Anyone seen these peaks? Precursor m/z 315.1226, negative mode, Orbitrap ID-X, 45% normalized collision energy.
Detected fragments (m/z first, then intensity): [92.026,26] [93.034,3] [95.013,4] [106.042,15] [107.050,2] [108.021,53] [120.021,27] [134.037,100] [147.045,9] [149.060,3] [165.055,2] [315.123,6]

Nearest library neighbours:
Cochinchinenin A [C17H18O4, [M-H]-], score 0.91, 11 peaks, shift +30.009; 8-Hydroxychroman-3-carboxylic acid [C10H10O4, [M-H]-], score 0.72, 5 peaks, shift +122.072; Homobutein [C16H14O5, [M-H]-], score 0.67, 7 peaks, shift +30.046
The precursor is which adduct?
[M-H]-
Uncharged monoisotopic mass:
316.1311
Formula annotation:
C18H20O5
Main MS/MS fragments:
147.045 C9H7O2-, 134.037 C8H6O2-, 120.021 C7H4O2-, 106.042 C7H6O-, 92.026 C6H4O-
What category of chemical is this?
Phenylpropanoids and polyketides > Linear 1,3-diarylpropanoids > Chalcones and dihydrochalcones
Substructures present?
ketone, phenol, methoxy, benzene ring
Structure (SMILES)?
c1cc(O)ccc1C(=O)CCc1c(OC)cc(OC)cc1OC
Putative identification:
Loureirin B
What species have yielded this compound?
Garcinia dulcis
